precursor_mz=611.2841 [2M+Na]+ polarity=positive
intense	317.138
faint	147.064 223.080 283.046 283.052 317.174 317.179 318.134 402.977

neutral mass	294.1481
formula	C17H18N4O
precursor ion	C34H36N8NaO2+
fragments	317.138 C17H18N4NaO+
smiles	Cc1cc2ccccc2n1CC(=O)N1CCc2[nH]ncc2C1
instrument	Bruker timsTOF Pro 2
collision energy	60 eV
ccs	232.4
